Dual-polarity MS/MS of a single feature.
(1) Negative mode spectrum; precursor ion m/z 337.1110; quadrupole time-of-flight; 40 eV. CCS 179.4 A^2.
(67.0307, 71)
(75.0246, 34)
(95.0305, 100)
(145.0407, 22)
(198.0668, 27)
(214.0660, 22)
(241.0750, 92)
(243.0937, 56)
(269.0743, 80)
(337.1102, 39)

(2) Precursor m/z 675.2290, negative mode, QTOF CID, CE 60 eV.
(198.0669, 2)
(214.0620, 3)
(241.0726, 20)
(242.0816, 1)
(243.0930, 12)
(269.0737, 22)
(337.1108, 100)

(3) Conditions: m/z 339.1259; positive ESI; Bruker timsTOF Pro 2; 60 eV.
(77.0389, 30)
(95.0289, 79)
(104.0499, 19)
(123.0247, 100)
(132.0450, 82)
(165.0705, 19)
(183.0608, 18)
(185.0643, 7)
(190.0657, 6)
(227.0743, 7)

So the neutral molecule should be 338.1183 from 337.1110 as [M-H]-; 338.1181 from 675.2290 as [2M-H]-; 338.1186 from 339.1259 as [M+H]+.
formula: C18H15FN4O2
fragments: from the [M-H]- precursor, 269.0743 C15H10FN2O2-, 243.0937 C14H12FN2O-, 241.0750 C12H9N4O2-, 95.0305 C6H4F-, 67.0307 C3H3N2-
smiles: c1cc(F)cc(C(=O)Nc2cccc(CNC(=O)c3cn[nH]c3)c2)c1
